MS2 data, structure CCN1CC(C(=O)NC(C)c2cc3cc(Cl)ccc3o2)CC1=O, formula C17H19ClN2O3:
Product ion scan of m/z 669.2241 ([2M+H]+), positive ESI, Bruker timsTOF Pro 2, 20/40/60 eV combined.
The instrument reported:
#m/e	Relative intensity	assignment
157.0977	177	C7H13N2O2+
166.0880	62	C9H12NO2+
179.0270	999	C10H8ClO+
183.1118	39	C9H15N2O2+
CCS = 244.9
